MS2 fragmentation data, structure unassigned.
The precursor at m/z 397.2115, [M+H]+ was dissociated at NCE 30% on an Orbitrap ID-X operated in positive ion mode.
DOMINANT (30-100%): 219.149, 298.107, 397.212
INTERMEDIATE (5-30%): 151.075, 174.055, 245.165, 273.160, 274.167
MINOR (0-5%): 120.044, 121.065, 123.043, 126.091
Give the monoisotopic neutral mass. 396.2049. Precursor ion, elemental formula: C23H29N2O4+. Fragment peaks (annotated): 298.107 C17H16NO4+; 274.167 C16H22N2O2+; 273.160 C16H21N2O2+; 219.149 C13H19N2O+; 151.075 C9H11O2+. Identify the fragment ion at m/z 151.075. C9H11O2+. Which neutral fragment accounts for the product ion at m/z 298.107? C6H13N. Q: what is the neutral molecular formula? C23H28N2O4. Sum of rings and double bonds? 11. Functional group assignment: amide; methoxy; benzene ring; piperidine. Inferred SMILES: COc1ccccc1OC(C)C(=O)Nc1cccc(C(=O)N2CCC(C)CC2)c1.
